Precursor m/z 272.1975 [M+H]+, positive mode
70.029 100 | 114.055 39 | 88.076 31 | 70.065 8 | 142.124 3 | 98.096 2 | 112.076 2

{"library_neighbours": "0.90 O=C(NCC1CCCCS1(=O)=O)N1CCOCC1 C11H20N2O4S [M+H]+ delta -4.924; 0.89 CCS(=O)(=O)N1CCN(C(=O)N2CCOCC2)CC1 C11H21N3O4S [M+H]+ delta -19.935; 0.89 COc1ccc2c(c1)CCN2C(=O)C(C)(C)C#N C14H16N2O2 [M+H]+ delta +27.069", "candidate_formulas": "C13H25N3O3 (+2.3 ppm), C11H22FN7 (-6.8 ppm), C13H25F4N (-7.7 ppm)", "formula": "C13H25N3O3", "fragments": "114.055 C5H8NO2+; 88.076 C4H10NO+; 70.029 C3H4NO+", "smiles": "CC(NC(=O)N1CCOCC1)C(C)N1CCOCC1", "name": "N-[3-(morpholin-4-yl)butan-2-yl]morpholine-4-carboxamide", "instrument": "Bruker timsTOF Pro 2", "collision_energy": "60 eV", "ccs": "163.7"}
